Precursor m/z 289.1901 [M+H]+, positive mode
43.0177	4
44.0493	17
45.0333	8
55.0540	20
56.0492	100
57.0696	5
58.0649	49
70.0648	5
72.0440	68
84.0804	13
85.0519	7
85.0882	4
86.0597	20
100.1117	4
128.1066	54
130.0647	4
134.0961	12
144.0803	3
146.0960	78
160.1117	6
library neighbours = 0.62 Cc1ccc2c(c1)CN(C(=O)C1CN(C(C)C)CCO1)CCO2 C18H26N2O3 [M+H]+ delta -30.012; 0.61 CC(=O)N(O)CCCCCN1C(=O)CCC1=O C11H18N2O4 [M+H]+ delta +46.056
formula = C17H24N2O2
fragments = 146.0960 C10H12N+, 128.1066 C7H14NO+, 72.0440 C3H6NO+, 58.0649 C3H8N+, 56.0492 C3H6N+
smiles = N1(CC(=O)Nc2ccc3c(c2)CCC3)CCOCC1(C)C
instrument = Orbitrap ID-X
collision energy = NCE 60
